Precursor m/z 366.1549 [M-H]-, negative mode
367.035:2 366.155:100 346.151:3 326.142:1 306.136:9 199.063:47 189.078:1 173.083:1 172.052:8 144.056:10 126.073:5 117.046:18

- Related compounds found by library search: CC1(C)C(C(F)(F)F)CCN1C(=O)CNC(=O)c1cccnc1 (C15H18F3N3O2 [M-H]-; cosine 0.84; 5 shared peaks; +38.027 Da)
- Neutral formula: C17H20F3N5O
- SMILES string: CC1(C)C(C(F)(F)F)CCN1C(=O)NCc1ncnn1-c1ccccc1
- Identity: 2,2-dimethyl-N-[(1-phenyl-1H-1,2,4-triazol-5-yl)methyl]-3-(trifluoromethyl)pyrrolidine-1-carboxamide
- Instrument: Bruker timsTOF Pro 2
- Which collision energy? 20 eV
- Collision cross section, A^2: 179.3
